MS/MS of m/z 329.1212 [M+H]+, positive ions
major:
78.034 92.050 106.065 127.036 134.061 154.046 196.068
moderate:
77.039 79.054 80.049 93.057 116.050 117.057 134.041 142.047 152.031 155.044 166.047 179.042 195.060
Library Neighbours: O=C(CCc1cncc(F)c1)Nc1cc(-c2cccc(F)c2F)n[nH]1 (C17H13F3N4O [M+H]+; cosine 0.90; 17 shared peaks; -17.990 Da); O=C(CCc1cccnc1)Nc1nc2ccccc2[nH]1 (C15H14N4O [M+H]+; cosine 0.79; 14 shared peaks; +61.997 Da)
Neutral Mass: 328.1136
Formula: C17H14F2N4O
Smiles: O=C(CCc1cccnc1)Nc1cc(-c2cccc(F)c2F)n[nH]1
Instrument: Bruker timsTOF Pro 2
Collision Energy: 60 eV
Ccs: 183.8
